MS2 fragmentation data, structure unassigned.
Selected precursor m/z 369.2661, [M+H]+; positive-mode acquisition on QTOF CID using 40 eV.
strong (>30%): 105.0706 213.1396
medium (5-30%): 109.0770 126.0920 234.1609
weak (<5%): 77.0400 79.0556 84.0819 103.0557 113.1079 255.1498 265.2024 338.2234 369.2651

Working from [M+H]+: M = 369.2661 - 1.0073 = 368.2588 Da.
Filtering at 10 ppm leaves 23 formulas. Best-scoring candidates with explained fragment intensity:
C19H33FN4O2 +0.2 ppm, 67%
C20H37N2O2P -1.2 ppm, 67%
C22H32N4O +3.3 ppm, 100%
C19H36N4OS -5.9 ppm, 66%
C15H29FN10 +7.5 ppm, 67%
Given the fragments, C22H32N4O is the most plausible formula (+3.3 ppm; RDBE 9).
Diagnostic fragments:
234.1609 C13H20N3O+, loss of C9H13N
213.1396 C14H17N2+, loss of C8H16N2O
126.0920 C7H12NO+, loss of C15H21N3
109.0770 C6H9N2+, loss of C16H24N2O
105.0706 C8H9+, loss of C14H24N4O
Q: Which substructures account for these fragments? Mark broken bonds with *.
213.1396 *Cc1c(C)nn(Cc2ccc(C)cc2)c1C
105.0706 *Cc1ccc(C)cc1
ID: CNCC1CCCN1C(=O)CCc1c(C)nn(Cc2ccc(C)cc2)c1C  FORMULA: C22H32N4O
